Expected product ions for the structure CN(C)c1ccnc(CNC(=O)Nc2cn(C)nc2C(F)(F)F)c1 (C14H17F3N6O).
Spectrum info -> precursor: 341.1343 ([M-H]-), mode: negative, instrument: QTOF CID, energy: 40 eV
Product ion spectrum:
68.996=15 CF3-
105.046=6 C6H5N2-
144.037=2 C5H4F2N3-
149.020=100
161.059=5
164.044=68 C5H5F3N3-
175.000=14
CCS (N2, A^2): 177.3
